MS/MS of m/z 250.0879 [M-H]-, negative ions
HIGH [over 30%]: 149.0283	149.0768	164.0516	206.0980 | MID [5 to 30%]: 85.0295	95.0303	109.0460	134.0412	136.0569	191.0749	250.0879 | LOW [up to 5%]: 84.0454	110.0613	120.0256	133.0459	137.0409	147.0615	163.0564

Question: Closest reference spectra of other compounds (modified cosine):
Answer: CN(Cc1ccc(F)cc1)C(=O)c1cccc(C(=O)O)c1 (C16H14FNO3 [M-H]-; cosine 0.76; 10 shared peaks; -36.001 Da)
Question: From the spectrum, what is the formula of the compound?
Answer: C13H14FNO3
Question: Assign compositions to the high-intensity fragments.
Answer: 206.0980 C12H13FNO-; 191.0749 C11H10FNO-; 164.0516 C9H7FNO-; 149.0283 C8H4FNO-; 136.0569 C8H7FN-; 134.0412 C8H5FN-; 109.0460 C7H6F-; 85.0295 C4H5O2-
Question: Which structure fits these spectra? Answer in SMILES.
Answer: CN(Cc1ccc(F)cc1)C(=O)C1(C(=O)O)CC1
Question: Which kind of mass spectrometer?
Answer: Orbitrap ID-X, MSn scans merged into one pseudo-MS2
Question: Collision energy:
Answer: NCE 15/20/40/60 merged
